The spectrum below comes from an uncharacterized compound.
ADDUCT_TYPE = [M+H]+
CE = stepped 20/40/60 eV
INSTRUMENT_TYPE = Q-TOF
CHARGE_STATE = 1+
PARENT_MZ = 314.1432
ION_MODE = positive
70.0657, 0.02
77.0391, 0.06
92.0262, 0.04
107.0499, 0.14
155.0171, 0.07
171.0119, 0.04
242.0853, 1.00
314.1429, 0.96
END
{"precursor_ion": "C15H24NO4S+", "fragments": "242.0853 C11H16NO3S+, 171.0119 C7H7O3S+, 155.0171 C7H7O2S+, 107.0499 C7H7O+, 92.0262 C6H4O+, 77.0391 C6H5+", "diagnostic_ions": "77.0391 = phenyl", "formula": "C15H23NO4S", "smiles": "COc1cccc(S(=O)(=O)CCN2CCOCC2(C)C)c1"}
